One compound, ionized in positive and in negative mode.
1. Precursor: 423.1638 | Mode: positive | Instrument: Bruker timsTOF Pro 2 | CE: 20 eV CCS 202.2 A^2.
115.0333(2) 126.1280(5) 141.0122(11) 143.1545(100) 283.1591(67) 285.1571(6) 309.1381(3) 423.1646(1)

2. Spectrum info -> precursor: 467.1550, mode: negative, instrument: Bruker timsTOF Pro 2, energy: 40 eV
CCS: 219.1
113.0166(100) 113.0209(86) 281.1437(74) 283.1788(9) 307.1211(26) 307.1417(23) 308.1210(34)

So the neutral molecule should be 422.1565 from 423.1638 as [M+H]+; 422.1568 from 467.1550 as [M+HCOO]-.
FORMULA: C18H26N6O2S2
FRAGMENTS: from the [M+HCOO]- precursor, 281.1437 C13H21N4OS-; 113.0166 C4H5N2S-
SMILES: Cc1csc(NC(=O)NCC2CCCC(CNC(=O)Nc3nc(C)cs3)C2)n1
